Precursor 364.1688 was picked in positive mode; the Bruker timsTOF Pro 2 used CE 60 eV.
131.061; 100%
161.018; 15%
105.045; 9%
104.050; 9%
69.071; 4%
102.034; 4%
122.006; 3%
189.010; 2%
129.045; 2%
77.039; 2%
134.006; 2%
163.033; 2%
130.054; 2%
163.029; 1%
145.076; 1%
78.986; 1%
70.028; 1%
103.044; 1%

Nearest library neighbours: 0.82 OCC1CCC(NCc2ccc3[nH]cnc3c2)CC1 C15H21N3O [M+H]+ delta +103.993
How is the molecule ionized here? [M+H]+
Candidate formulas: C18H25N3O3S (-0.4 ppm), C11H25N9OS2 (-2.3 ppm), C11H19F6N7 (+2.5 ppm), C16H30NO4PS (-4.9 ppm), C11H25F3N5O3P (-8.8 ppm); 64 CHNOPSFCl formulas within 10 ppm
What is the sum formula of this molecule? C18H25N3O3S
Determine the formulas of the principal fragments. 161.018 C8H5N2S+, 131.061 C8H7N2+, 104.050 C7H6N+, 102.034 C7H4N+, 69.071 C5H9+
In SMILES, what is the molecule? CS(=O)(=O)N(CC(=O)NC1CCCCCCC1)c1cccc(C#N)c1
